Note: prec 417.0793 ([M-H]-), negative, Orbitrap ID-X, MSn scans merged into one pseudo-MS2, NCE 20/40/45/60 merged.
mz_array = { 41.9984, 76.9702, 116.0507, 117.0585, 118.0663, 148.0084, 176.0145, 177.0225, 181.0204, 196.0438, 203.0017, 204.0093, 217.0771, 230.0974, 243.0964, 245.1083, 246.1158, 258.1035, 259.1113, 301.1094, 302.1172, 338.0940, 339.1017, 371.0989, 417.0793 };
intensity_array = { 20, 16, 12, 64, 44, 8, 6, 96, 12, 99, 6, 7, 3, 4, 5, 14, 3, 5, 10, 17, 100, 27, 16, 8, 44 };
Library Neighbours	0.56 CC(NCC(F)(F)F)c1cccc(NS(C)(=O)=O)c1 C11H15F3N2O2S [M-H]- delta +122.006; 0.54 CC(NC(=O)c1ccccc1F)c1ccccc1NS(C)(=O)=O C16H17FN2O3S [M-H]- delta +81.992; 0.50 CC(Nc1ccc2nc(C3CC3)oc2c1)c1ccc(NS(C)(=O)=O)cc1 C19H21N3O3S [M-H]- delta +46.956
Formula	C19H19ClN4O3S
Fragments	302.1172 C18H14N4O-, 196.0438 C9H10NO2S-, 177.0225 C9H6ClN2-
Smiles	c1(C(=O)NC(C)c2cccc(NS(C)(=O)=O)c2)cn[nH]c1-c1ccc(Cl)cc1
